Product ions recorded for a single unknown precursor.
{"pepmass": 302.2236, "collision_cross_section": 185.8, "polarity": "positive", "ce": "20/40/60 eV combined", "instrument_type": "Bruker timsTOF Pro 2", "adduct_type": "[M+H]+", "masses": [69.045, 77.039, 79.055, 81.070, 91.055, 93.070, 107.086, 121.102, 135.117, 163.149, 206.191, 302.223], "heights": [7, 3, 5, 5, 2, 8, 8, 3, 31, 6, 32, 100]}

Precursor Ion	C18H28N3O+
Formula	C18H27N3O
Smiles	CC(C(=O)NCCC12CC3CC(CC(C3)C1)C2)n1ccnc1
